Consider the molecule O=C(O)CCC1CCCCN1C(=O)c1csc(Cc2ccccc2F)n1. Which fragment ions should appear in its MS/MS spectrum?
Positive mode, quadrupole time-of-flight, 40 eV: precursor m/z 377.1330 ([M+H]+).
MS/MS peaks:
95.086 -> 2 <C7H11+>
109.045 -> 3 <C7H6F+>
123.081 -> 2 <C8H11O+>
140.107 -> 4 <C8H14NO+>
152.010 -> 8
192.028 -> 5 <C10H7FNS+>
219.039 -> 3 <C11H8FN2S+>
220.023 -> 100 <C11H7FNOS+>
222.021 -> 6 <C10H8NO3S+>
CCS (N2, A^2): 185.2
